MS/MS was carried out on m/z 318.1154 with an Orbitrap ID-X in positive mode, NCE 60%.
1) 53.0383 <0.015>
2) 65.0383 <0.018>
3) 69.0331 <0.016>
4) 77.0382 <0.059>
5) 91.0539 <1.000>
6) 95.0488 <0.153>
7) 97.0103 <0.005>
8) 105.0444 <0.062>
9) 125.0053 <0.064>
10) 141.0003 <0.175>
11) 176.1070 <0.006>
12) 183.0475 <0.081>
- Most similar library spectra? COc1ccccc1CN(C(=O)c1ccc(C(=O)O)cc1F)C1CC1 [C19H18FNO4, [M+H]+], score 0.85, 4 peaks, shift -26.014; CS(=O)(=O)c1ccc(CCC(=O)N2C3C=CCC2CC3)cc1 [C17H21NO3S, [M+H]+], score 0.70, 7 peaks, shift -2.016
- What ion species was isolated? [M+H]+
- How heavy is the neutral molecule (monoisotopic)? 317.1086
- Formulas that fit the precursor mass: C12H20ClN5OS (+1.3 ppm), C17H19NO3S (-1.4 ppm), C11H18F3NO6 (-1.6 ppm), C10H22ClFN3O3P (+3.1 ppm), C9H18ClF2N5O3 (+4.7 ppm); 25 CHNOPSFCl formulas within 5 ppm
- Give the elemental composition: C17H19NO3S
- Main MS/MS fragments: 183.0475 C9H11O2S+, 141.0003 C6H5O2S+, 91.0539 C7H7+
- Deduced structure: C(NC(=O)CCCS(=O)(=O)c1ccccc1)c1ccccc1
